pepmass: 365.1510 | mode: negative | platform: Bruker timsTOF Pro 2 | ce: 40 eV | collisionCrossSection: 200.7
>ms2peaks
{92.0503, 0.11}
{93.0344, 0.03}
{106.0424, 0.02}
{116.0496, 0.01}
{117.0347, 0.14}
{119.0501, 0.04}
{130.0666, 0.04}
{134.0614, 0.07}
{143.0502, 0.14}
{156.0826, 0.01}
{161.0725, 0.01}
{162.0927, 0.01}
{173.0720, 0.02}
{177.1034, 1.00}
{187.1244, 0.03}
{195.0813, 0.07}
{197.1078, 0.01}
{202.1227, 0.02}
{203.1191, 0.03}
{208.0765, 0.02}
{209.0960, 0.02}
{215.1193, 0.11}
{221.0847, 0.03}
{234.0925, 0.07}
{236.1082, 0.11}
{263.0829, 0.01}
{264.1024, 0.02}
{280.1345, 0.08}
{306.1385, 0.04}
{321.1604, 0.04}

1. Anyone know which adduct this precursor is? [M-H]-
2. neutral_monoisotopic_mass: 366.1580
3. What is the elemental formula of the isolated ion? C21H21N2O4-
4. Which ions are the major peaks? 177.1034 C10H13N2O-; 143.0502 C10H7O-; 117.0347 C8H5O-
5. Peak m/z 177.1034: C10H13N2O-
6. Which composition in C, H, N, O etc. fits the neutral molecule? C21H22N2O4
7. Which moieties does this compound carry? carboxylic acid, amide, benzene ring, pyridine, furan
8. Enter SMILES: CCCN(C(=O)c1ccc(C(=O)O)c(C)n1)C(C)c1cc2ccccc2o1
